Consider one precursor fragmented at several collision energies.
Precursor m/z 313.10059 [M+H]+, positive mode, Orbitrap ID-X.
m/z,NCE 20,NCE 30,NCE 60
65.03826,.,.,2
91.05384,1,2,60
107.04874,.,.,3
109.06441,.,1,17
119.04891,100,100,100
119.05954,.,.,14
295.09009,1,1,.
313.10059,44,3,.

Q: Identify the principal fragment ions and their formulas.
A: 119.04891 C8H7O+; 91.05384 C7H7+
Q: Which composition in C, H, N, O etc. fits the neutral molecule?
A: C17H16N2O2S
Q: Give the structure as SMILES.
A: c12cc(OCC)ccc1nc(NC(=O)c1ccccc1C)s2
Q: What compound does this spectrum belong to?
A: N-(6-ethoxy-1,3-benzothiazol-2-yl)-2-methylbenzamide
